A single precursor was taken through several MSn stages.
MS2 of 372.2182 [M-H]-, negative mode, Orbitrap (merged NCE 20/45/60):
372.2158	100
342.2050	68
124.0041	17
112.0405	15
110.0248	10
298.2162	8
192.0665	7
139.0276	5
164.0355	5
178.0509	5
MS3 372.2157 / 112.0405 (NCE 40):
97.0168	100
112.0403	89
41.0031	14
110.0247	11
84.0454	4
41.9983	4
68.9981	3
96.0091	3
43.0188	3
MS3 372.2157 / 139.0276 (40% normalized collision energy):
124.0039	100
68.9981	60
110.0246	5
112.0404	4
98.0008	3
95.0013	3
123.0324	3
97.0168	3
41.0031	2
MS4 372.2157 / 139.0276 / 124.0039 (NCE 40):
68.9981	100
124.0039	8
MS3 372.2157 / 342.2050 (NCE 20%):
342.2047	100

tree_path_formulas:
C22H30NO4-, minus C17H24O2 gives C5H6NO2-
C22H30NO4-, minus C16H25O gives C6H5NO3-, minus CH3 gives C5H2NO3-
C22H30NO4-, minus CH2O gives C21H28NO3-
- Neutral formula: C22H31NO4
- What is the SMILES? CC=CC1C=CC2CC(C)CCC2C1(C)C(O)=C1C(=O)C(CO)N(C)C1=O
- Identified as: Equisetin
- Note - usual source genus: Gibberella
